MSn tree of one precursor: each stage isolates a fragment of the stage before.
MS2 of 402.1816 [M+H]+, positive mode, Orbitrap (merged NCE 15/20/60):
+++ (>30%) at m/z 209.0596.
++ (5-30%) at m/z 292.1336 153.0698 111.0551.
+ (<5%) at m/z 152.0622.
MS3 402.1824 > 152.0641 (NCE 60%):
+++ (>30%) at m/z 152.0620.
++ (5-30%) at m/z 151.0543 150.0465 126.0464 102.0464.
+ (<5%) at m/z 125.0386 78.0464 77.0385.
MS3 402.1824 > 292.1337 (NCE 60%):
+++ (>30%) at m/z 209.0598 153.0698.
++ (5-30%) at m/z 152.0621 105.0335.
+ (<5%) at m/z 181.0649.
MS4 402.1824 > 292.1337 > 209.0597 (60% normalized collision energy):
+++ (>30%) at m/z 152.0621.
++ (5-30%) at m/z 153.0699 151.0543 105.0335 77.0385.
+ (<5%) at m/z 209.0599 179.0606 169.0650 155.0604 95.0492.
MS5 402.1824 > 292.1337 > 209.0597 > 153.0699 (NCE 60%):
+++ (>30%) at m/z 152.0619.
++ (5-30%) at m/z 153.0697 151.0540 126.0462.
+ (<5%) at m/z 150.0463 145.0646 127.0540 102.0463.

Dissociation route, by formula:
C24H24N3O3+ -(C5H6N2O)-> C19H18NO2+ -(C5H9N)-> C14H9O2+ -(C2O2)-> C12H9+
1. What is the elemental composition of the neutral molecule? C24H23N3O3
2. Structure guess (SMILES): Cc1nccc(OC2CCN(C(=O)c3ccccc3C(=O)c3ccccc3)CC2)n1
